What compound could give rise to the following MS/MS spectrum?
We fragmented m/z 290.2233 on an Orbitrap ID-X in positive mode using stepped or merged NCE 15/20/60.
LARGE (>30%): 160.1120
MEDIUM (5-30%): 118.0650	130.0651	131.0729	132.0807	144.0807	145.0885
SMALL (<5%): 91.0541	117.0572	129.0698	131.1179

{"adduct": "[M+H]+", "formula": "C17H27N3O", "smiles": "CC(C)NC(=O)CCNC1CCCN(C)c2ccccc21"}
